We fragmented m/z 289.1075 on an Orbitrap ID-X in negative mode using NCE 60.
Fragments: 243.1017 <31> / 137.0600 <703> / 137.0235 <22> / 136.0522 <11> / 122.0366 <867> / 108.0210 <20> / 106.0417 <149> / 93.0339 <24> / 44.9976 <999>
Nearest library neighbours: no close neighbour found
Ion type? [M+HCOO]-
Formula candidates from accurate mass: C9H17N4O2P (+1.6 ppm), C15H16O3 (-2.7 ppm), C8H13FN6O2 (+3.7 ppm), C7H18ClFN4O2 (-3.8 ppm); 8 CHNOPSFCl formulas within 5 ppm
So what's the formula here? C15H16O3
Sum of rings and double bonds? 8
Class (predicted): Phenylpropanoids and polyketides / Stilbenes
Biosynthesis-based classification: Shikimates and Phenylpropanoids; Stilbenoids; Monomeric stilbenes
Annotated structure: c1(O)ccccc1CCc1cc(O)cc(OC)c1
Which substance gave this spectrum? Batatasin IV
Producing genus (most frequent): Dioscorea
